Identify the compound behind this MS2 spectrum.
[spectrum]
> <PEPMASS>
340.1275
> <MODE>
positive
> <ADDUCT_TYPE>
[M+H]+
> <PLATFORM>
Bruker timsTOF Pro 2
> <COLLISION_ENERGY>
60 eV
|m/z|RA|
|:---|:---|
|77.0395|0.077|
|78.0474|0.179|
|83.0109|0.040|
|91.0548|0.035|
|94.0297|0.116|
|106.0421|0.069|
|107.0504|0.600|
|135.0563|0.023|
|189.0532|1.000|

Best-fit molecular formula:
C16H16F3N3O2
Structural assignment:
Cc1ncc(C(=O)NCc2ccc(OCC(F)(F)F)cc2)c(C)n1
